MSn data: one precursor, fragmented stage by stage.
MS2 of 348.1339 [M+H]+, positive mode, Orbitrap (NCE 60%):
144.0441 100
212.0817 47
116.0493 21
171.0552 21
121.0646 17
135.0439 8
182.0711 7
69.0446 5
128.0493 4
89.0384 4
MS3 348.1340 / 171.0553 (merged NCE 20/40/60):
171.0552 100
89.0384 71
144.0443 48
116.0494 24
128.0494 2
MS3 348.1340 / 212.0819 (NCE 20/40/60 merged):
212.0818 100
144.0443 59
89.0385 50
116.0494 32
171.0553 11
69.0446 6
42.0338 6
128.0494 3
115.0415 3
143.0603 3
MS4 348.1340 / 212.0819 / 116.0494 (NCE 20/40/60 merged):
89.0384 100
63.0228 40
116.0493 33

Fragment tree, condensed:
C20H18N3O3+, minus C8H8O2 gives C12H10N3O+, minus C4H4N2O gives C8H6N+
Empirical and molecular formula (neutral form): C20H17N3O3. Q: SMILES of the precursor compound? o1c(C)nnc1-c1cc2ccccc2n1CC(=O)c1ccc(OC)cc1.
